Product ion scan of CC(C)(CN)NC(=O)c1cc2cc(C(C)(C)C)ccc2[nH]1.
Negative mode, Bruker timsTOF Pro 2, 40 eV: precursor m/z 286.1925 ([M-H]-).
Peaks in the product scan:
(156.0820,620) <C11H10N->
(157.0895,502) <C11H11N->
(172.1133,1000) <C12H14N->
(215.1204,26) <C13H15N2O->
(268.1811,62) <C17H22N3->
(270.1609,80) <C16H20N3O->
(286.1936,133) <C17H24N3O->
CCS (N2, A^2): 183.9
